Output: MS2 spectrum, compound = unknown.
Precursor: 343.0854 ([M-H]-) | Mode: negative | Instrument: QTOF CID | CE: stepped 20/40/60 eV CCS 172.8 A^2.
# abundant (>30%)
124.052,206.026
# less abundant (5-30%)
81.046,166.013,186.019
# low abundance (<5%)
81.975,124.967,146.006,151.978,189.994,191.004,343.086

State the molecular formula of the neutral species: C14H15F3N4OS. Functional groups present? amide, piperidine, pyrazole, thiazole, trifluoromethyl. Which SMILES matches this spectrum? C(=O)(Cc1ccn[nH]1)N1CCCC(c2nc(C(F)(F)F)cs2)C1.
